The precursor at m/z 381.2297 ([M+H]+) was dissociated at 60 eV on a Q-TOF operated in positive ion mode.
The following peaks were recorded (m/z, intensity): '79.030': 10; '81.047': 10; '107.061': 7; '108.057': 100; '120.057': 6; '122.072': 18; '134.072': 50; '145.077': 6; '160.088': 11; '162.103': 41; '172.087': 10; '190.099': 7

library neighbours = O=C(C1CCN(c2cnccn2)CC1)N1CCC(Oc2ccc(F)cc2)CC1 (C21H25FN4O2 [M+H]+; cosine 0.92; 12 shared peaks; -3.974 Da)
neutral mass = 380.2212
formula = C22H28N4O2
smiles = Cc1ccc(OC2CCN(C(=O)C3CCN(c4cnccn4)CC3)CC2)cc1
name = 2-{4-[4-(4-methylphenoxy)piperidine-1-carbonyl]piperidin-1-yl}pyrazine
